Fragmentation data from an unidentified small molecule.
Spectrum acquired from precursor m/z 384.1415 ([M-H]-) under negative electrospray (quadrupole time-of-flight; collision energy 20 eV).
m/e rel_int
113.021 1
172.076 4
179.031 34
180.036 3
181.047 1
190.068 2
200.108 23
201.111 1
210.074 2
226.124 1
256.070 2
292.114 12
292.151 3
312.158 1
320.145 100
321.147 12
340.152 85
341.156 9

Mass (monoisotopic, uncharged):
385.1489
Which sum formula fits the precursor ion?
C22H20F2NO3-
Assignment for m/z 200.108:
C13H14NO-
So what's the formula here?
C22H21F2NO3
What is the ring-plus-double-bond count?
12
Substructures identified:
carboxylic acid, amide, benzene ring, piperidine, aryl fluoride
Canonical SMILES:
O=C(C1CC1c1cc(F)ccc1F)N1CCC(C(=O)O)(c2ccccc2)CC1
